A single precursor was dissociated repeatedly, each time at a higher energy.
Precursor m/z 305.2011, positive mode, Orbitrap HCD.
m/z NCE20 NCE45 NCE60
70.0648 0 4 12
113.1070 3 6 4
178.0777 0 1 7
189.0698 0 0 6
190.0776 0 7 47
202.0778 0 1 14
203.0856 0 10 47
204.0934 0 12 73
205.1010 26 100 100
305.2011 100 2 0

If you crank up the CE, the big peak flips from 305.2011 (C21H25N2+) to 205.1010 (C16H13+).
Q: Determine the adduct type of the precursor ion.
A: [M+H]+
Q: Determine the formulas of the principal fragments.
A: 205.1010 C16H13+; 204.0934 C16H12+; 203.0856 C16H11+; 202.0778 C16H10+; 190.0776 C15H10+; 70.0648 C4H8N+
Q: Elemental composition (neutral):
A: C21H24N2
Q: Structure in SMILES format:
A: CN1CCN(CC2c3ccccc3C=Cc3ccccc32)CC1
